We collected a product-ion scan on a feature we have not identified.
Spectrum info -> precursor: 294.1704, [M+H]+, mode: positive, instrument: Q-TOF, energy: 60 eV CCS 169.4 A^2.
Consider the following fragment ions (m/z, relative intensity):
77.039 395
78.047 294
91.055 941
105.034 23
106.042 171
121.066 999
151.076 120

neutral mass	293.1627
formula	C16H23NO4
rdbe	6
smiles	COc1ccc(CNC(=O)C2CCCOC2C)c(OC)c1
